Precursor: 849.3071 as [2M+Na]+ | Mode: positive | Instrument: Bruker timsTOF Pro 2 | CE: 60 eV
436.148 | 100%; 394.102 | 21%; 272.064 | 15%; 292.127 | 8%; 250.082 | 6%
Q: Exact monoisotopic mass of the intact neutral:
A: 413.1587
Q: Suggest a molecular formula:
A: C21H23N3O6
Q: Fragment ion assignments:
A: 436.148 C21H23N3NaO6+; 394.102 C18H17N3NaO6+; 272.064 C11H11N3NaO4+
Q: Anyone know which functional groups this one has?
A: ester, benzene ring, pyrimidine
Q: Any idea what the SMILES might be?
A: O=C(OC(C)C)C1=C(C)Nc2c(c(=O)n(C)c(=O)n2C)C1c1ccc2c(c1)OCO2
